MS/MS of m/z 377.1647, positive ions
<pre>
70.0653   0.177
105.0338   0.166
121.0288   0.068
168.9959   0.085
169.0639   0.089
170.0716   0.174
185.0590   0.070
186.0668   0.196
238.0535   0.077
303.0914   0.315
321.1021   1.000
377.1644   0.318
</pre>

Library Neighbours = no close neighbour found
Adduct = [M+H]+
Neutral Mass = 376.1569
Candidate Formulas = C18H24N4O3S (+1.4 ppm), C17H27Cl2FN4 (-6.0 ppm), C17H23F3N2O4 (-9.5 ppm); 96 CHNOPSFCl formulas within 10 ppm
Formula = C18H24N4O3S
Rdbe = 9
Smiles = CCC(C)n1nccc1NC(=O)c1cccc(S(=O)(=O)N2CCCC2)c1
Name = N-[1-(butan-2-yl)-1H-pyrazol-5-yl]-3-(pyrrolidine-1-sulfonyl)benzamide
Instrument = Bruker timsTOF Pro 2
Collision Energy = 20/40/60 eV combined
Ccs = 195.3
